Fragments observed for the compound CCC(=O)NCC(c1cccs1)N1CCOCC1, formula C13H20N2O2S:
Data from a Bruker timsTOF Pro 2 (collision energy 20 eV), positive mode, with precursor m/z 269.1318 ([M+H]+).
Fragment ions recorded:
strong (>30%): 126.038 [C6H8NS+] 182.064 [C9H12NOS+]
medium (5-30%): 128.034
weak (<5%): 184.060
Ion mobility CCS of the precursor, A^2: 156.5
